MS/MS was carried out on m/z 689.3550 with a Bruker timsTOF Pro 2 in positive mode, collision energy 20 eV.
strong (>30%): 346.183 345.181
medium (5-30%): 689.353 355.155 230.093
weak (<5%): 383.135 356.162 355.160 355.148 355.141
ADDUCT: [2M+H]+
FORMULA: C19H24N2O4
